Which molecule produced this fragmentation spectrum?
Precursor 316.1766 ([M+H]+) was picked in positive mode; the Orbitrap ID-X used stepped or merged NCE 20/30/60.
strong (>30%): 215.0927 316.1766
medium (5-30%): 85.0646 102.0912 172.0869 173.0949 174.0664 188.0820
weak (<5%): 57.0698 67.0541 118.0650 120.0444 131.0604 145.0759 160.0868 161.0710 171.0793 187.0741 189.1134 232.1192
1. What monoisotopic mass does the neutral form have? 315.1695
2. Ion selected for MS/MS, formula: C16H22N5O2+
3. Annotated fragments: 215.0927 C11H11N4O+, 188.0820 C10H10N3O+, 187.0741 C10H9N3O+, 174.0664 C9H8N3O+, 172.0869 C10H10N3+, 160.0868 C9H10N3+, 102.0912 C5H12NO+, 85.0646 C5H9O+
4. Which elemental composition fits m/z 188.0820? C10H10N3O+
5. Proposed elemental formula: C16H21N5O2
6. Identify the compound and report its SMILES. Cn1nccc1-c1ccc(CNC(=O)NC2CCOCC2)cn1
